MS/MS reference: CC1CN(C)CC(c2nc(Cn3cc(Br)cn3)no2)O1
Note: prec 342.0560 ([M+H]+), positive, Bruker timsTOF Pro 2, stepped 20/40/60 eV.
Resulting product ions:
#M/Z	norm. int.	ion
342.0567	1.00	C12H17BrN5O2+
158.9558	0.52	C4H4BrN2+
200.9777	0.47	C5H6BrN4+
114.0921	0.46	C6H12NO+
142.0872	0.19
100.0764	0.16	C5H10NO+
86.0976	0.16	C5H12N+
146.9559	0.11	C3H4BrN2+
72.0820	0.07	C4H10N+
80.0380	0.07	C4H4N2+
169.0980	0.07	C8H13N2O2+
228.9728	0.06	C6H6BrN4O+
84.0817	0.05	C5H10N+
173.9676	0.05
111.0555	0.04	C5H7N2O+
212.9776	0.04	C6H6BrN4+
70.0665	0.04	C4H8N+
131.9452	0.04
226.9579	0.03	C6H4BrN4O+
109.0766	0.03	C6H9N2+
